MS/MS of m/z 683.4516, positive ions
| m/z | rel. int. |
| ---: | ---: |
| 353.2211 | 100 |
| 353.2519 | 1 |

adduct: [2M+Na]+
formula: C20H30N2O2
precursor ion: C40H60N4NaO4+
instrument: Bruker timsTOF Pro 2
collision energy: 40 eV
ccs: 267.9
